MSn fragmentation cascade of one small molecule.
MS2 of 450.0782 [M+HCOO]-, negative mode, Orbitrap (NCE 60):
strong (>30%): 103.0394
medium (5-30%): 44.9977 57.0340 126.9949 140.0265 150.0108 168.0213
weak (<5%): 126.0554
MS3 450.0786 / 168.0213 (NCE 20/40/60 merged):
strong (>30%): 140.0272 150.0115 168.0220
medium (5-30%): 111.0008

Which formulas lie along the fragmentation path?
C21H21ClNO6S-, minus C13H14O5S gives C8H7ClNO-
1. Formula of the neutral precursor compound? C20H20ClNO4S
2. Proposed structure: CC(C)(Oc1ccc(Cl)cc1)C(=O)NCC(O)c1ccc(-c2ccsc2)o1
